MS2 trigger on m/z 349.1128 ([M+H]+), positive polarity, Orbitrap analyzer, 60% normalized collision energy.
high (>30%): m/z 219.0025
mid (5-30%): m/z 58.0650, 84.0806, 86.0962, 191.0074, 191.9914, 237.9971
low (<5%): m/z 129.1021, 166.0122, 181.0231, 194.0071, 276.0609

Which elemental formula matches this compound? C16H17FN4O2S. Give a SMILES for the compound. CN(C)CCCN(C(=O)c1ccno1)c1nc2ccc(F)cc2s1.
